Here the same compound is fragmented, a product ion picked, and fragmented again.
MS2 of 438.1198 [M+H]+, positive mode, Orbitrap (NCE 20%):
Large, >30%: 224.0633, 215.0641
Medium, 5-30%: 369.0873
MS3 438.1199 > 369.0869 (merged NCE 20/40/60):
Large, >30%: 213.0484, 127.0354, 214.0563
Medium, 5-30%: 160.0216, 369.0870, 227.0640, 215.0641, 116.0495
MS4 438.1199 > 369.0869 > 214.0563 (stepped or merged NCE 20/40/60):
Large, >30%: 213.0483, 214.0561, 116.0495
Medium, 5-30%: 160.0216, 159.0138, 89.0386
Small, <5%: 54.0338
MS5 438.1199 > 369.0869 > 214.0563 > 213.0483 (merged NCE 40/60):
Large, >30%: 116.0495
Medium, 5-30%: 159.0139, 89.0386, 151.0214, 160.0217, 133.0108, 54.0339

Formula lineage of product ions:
C22H18F2N5OS+ -(C2H3N3)-> C20H15F2N2OS+ -(C8H5F2O)-> C12H10N2S+ -(H)-> C12H9N2S+
Q: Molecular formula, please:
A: C22H17F2N5OS
Q: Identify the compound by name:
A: Isavuconazole
Q: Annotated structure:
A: CC(c1nc(-c2ccc(C#N)cc2)cs1)C(O)(Cn1cncn1)c1cc(F)ccc1F
